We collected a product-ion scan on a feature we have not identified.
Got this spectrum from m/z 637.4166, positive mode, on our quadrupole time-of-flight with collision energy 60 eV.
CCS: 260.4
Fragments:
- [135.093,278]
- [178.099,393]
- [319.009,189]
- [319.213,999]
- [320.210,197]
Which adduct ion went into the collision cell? [2M+H]+
Top-ranked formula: C17H26N4O2
Canonical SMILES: O=C(NCc1cnc2n1CCCC2)N1CCC2(CCOCC2)C1
